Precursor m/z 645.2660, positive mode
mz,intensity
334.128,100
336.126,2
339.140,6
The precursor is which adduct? [2M+Na]+
Anyone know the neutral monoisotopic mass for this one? 311.1382
Composition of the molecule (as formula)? C16H17N5O2
Instrument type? Bruker timsTOF Pro 2
CE: 20 eV
CCS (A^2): 247.4
